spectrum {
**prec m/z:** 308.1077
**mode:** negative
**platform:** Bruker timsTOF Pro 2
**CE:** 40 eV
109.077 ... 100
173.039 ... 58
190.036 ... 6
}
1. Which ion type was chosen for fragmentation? [M-H]-
2. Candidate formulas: C14H19N3O3S (+0.9 ppm), C12H21F2N3S2 (+1.6 ppm), C17H15F4N (+3.0 ppm), C9H20ClN7OS (+3.6 ppm), C10H19N3O8 (-7.2 ppm); 38 CHNOPSFCl formulas within 10 ppm
3. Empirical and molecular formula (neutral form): C14H19N3O3S
4. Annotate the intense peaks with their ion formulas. 173.039 C6H9N2O2S-; 109.077 C6H9N2-
5. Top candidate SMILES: Cc1ccc(CO)cc1NS(=O)(=O)c1cn(C(C)C)cn1
